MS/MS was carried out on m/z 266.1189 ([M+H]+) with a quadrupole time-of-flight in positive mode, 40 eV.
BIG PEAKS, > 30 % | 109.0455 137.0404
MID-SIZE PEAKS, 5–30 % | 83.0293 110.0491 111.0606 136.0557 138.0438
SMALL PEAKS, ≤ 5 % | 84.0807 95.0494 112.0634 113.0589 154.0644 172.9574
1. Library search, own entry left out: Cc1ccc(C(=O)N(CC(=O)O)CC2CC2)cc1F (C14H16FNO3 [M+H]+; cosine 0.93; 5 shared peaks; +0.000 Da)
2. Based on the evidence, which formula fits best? C14H16FNO3
3. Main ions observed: 137.0404 C8H6FO+; 136.0557 C8H7FN+; 111.0606 C7H8F+; 109.0455 C7H6F+; 84.0807 C5H10N+
4. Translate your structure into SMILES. Cc1cc(C(=O)NC(C)(C(=O)O)C2CC2)ccc1F
